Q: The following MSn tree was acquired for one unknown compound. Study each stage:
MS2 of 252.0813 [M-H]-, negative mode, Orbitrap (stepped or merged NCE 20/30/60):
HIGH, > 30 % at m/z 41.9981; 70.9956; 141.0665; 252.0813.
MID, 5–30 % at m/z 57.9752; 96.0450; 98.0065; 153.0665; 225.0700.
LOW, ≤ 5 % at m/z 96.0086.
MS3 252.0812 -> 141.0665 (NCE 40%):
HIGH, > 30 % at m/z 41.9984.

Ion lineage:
C11H14N3O2S- -(C5H5NS)-> C6H9N2O2-
So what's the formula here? C11H15N3O2S. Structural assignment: Cc1ncsc1CNC(=O)C1CCNC(=O)C1.
